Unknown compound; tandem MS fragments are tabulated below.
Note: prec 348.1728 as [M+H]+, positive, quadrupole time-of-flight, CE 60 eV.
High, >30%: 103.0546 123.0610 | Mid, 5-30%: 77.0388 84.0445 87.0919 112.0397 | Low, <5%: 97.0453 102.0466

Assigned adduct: [M+H]+. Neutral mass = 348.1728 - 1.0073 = 347.1655 Da.
Accurate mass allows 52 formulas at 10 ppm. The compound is C18H22FN3O3 (+2.9 ppm, 9 rings plus double bonds).
Fragment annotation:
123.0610 C8H8F+, loss of C10H15N3O3
112.0397 C5H6NO2+, loss of C13H17FN2O
103.0546 C8H7+, loss of C10H16FN3O3
87.0919 C4H11N2+, loss of C14H12FNO3
77.0388 C6H5+, loss of C12H18FN3O3; phenyl
Bond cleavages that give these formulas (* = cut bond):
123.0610 *C(C)c1ccccc1F
112.0397 *CN1C(=O)CCC1=O
103.0546 *c1ccccc1C(*)C
87.0919 *N1CCN(*)CC1
With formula C18H22FN3O3, the structure that explains the spectrum is CC(c1ccccc1F)N1CCN(C(=O)CN2C(=O)CCC2=O)CC1.
